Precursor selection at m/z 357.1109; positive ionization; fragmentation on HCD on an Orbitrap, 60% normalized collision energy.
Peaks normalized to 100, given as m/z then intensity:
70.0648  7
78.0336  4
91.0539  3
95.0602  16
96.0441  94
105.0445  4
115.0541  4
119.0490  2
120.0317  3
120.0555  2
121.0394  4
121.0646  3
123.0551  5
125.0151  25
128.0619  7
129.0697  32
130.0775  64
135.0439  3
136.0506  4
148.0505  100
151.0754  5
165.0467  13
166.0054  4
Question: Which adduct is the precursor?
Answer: [M+H]+
Question: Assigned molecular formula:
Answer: C18H17ClN4O2
Question: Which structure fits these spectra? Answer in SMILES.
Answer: C(C(=O)N1CCCC1c1ccccc1Cl)n1nc2ccccn2c1=O
